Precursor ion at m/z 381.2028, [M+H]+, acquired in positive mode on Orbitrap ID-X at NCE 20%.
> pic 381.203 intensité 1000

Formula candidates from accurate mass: C20H24N6O2 (-1.4 ppm), C19H28N2O6 (+2.1 ppm), C14H29ClF4N4O (-2.8 ppm); 35 CHNOPSFCl formulas within 5 ppm. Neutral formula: C20H24N6O2.
